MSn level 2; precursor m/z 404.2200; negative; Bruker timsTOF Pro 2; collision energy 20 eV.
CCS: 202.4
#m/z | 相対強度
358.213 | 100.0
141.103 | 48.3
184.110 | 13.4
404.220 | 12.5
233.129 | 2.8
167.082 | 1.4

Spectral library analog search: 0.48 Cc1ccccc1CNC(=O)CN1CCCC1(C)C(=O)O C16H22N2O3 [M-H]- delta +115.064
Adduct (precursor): [M+HCOO]-
Elemental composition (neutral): C20H29N3O3
Proposed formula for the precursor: C21H30N3O5-
What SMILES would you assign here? CNC(=O)C1CCCC1NC(=O)NCC1CCCc2cc(OC)ccc21
